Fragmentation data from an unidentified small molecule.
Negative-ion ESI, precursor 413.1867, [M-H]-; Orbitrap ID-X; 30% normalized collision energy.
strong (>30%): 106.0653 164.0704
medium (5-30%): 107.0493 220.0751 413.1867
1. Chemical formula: C26H26N2O3
2. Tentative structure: COc1ccc(C(CNC(=O)COc2cccc(C)c2)c2c[nH]c3ccccc23)cc1
